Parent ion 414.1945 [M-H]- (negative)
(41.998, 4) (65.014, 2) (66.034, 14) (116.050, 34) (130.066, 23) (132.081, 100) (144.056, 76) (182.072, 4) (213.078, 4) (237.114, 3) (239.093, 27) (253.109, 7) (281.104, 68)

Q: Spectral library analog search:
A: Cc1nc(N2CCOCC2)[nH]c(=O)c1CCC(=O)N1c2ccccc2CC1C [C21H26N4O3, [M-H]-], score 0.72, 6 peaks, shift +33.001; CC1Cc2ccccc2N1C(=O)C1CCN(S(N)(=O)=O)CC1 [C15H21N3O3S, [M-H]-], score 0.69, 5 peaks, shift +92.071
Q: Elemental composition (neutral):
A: C24H25N5O2
Q: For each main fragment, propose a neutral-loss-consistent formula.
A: 281.104 C15H13N4O2-, 239.093 C13H11N4O-, 144.056 C8H6N3-, 132.081 C9H10N-, 116.050 C8H6N-
Q: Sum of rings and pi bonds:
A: 15
Q: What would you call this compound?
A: 2-METHYL-1-{1-[5-(PYRIDIN-4-YL)-1H-PYRAZOLE-3-CARBONYL]PIPERIDINE-4-CARBONYL}-2,3-DIHYDRO-1H-INDOLE
Q: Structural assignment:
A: CC1Cc2ccccc2N1C(=O)C1CCN(C(=O)c2cc(-c3ccncc3)n[nH]2)CC1
Q: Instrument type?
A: Orbitrap ID-X
Q: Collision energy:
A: NCE 60%
